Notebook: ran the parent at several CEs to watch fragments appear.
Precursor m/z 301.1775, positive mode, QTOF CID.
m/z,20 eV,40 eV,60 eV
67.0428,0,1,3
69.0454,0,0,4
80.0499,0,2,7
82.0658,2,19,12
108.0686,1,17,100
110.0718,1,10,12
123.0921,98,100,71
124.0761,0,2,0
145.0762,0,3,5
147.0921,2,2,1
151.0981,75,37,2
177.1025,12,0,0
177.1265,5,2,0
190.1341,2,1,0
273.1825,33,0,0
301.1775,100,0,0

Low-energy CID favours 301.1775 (C15H21N6O+), whereas high-energy CID favours 108.0686 (C6H8N2+).
1. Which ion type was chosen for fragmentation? [M+H]+
2. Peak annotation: 273.1825 C14H21N6+, 177.1025 C10H13N2O+, 151.0981 C7H11N4+, 123.0921 C7H11N2+, 110.0718 C5H8N3+, 108.0686 C6H8N2+, 82.0658 C5H8N+
3. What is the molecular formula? C15H20N6O
4. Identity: N-(3-ethylpyridin-4-yl)-3,7-dimethyl-5H,6H,7H,8H-[1,2,4]triazolo[4,3-a]pyrazine-6-carboxamide
5. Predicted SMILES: CCc1cnccc1NC(=O)C1Cn2c(C)nnc2CN1C
